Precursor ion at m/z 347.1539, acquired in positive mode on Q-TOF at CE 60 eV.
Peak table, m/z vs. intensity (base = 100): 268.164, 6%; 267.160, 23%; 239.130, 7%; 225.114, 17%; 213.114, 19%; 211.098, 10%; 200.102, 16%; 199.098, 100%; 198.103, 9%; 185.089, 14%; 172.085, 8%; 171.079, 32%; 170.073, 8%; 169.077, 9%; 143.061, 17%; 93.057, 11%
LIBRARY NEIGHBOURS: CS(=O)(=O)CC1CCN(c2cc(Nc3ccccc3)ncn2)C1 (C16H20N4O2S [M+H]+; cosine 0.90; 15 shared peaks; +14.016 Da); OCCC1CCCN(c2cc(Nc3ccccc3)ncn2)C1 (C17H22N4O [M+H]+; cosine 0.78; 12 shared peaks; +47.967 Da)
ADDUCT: [M+H]+
NEUTRAL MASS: 346.1463
FORMULA: C17H22N4O2S
PRECURSOR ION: C17H23N4O2S+
FRAGMENTS: 267.160 C16H19N4+, 225.114 C13H13N4+, 213.114 C12H13N4+, 211.098 C12H11N4+, 199.098 C11H11N4+, 198.103 C12H12N3+, 143.061 C9H7N2+, 93.057 C6H7N+
SMILES: CS(=O)(=O)C1CCCN(c2cc(Nc3ccccc3)ncn2)CC1
